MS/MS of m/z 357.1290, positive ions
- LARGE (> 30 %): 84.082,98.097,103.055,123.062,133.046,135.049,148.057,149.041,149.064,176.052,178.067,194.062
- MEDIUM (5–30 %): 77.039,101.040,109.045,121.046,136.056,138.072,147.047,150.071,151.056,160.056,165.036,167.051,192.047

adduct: [M+H]+
neutral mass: 356.1206
formula: C16H21FN2O4S
fragments: 194.062 C10H9FNO2+; 178.067 C10H9FNO+; 149.041 C9H6FO+; 148.057 C9H7FN+; 98.097 C6H12N+
diagnostic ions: 109.045 = fluorobenzyl; 84.082 = tetrahydropyridinium (piperidine type)
rdbe: 7
groups: carboxylic acid, sulfonamide, benzene ring, piperidine, aryl fluoride
smiles: CC1CCCN(S(=O)(=O)N2CCc3c(F)ccc(C(=O)O)c3C2)C1
instrument: Bruker timsTOF Pro 2
collision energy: 60 eV
